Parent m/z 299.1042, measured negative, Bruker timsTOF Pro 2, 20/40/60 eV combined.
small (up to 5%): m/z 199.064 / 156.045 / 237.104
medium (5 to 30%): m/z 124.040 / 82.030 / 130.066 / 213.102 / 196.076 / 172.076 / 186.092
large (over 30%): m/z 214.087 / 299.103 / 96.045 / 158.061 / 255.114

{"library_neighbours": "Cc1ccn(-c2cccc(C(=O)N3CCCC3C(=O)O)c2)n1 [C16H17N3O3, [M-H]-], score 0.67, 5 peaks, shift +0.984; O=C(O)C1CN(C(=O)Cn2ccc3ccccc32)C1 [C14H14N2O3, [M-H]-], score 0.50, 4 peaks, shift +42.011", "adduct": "[M-H]-", "neutral_mass": "300.1110", "candidate_formulas": "C16H16N2O4 (+1.6 ppm), C9H13F5N6 (-2.4 ppm), C10H17N6O3P (+5.0 ppm), C16H19ClF2O (+7.4 ppm), C15H19F2O2P (+8.0 ppm); 43 CHNOPSFCl formulas within 10 ppm", "formula": "C16H16N2O4", "fragments": "255.114 C15H15N2O2-; 214.087 C13H12NO2-; 158.061 C10H8NO-; 124.040 C6H6NO2-; 96.045 C5H6NO-", "smiles": "Cc1nc(C)c(C(=O)N2Cc3ccccc3CC2C(=O)O)o1"}
